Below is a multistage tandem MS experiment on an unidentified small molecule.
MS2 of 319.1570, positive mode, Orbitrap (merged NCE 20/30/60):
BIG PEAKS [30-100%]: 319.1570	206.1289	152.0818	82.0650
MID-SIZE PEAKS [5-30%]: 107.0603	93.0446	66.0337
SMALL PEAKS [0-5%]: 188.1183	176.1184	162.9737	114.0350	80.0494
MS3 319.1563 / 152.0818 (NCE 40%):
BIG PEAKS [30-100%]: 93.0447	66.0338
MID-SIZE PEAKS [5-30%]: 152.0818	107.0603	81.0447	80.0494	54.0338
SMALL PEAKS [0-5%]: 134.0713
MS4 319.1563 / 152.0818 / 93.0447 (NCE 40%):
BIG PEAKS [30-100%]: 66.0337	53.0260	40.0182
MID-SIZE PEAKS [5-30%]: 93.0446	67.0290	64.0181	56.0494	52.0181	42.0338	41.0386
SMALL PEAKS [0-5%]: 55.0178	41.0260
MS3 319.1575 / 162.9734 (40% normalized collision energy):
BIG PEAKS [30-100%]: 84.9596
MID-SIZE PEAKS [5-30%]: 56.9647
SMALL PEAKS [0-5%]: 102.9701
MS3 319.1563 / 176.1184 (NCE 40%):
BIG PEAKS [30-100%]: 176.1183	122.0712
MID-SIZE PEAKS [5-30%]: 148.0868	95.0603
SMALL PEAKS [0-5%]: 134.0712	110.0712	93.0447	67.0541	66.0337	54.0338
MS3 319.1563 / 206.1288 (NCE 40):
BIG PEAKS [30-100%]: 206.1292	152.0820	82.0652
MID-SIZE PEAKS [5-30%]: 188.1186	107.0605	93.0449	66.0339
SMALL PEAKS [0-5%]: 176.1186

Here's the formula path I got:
C16H20FN4O2+, minus C9H10FNO gives C7H10N3O+, minus C2H5NO gives C5H5N2+
C16H20FN4O2+, minus C6H6FNO2 gives C10H14N3+
C16H20FN4O2+, minus C5H4FNO gives C11H16N3O+
- What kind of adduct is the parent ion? [M+H]+
- Molecular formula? C16H19FN4O2
- Which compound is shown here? (4-{4-[(3-fluoropyridin-2-yl)oxy]piperidin-1-yl}-6-methylpyrimidin-2-yl)methanol
- SMILES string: Cc1cc(N2CCC(Oc3ncccc3F)CC2)nc(CO)n1
